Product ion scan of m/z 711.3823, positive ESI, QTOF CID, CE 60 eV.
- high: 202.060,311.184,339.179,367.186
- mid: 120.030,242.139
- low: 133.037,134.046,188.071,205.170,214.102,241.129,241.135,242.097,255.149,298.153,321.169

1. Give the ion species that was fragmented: [2M+Na]+
2. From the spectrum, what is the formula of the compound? C17H24N6O2
3. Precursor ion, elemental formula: C34H48N12NaO4+
4. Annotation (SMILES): Cc1nnc(Cn2nnc(C(=O)NCCC3CC4CCC3C4)c2C)o1
